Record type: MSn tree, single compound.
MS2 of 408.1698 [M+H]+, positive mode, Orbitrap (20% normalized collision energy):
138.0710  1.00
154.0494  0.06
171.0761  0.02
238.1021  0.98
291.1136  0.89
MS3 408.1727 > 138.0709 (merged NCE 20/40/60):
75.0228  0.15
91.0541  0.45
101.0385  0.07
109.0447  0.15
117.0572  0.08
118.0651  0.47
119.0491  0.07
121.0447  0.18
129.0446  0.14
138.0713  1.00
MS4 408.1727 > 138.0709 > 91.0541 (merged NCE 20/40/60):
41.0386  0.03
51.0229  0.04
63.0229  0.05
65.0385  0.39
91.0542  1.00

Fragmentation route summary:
C23H23FN3O3+ -(C15H14N2O3)-> C8H9FN+ -(CH2FN)-> C7H7+
Question: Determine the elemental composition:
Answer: C23H22FN3O3
Question: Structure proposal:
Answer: c1(F)ccc(C(CNC(=O)CCc2cc(OC)no2)c2c[nH]c3ccccc23)cc1
